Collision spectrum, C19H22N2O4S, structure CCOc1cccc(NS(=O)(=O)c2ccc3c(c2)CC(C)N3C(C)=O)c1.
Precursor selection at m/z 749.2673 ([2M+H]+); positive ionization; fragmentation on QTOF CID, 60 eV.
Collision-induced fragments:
strong (>30%): 174.0941 176.1051 238.0536
medium (5-30%): 148.0767 133.0873 240.1235 190.0861 133.0909
weak (<5%): 132.0840 203.1538
CCS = 271.8
